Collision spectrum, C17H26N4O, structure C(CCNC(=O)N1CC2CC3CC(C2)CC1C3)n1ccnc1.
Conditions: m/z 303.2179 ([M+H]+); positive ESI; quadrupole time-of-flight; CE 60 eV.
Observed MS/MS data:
135.1175/100%; 178.1235/57%; 93.0702/41%; 107.0859/26%; 235.1812/24%; 150.1284/23%; 79.0544/22%; 91.0545/12%; 67.0546/11%; 77.0388/10%; 121.1019/9%; 81.0704/8%; 133.1017/6%; 105.0705/4%; 101.0710/3%; 149.0977/2%
Collision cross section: 180.2
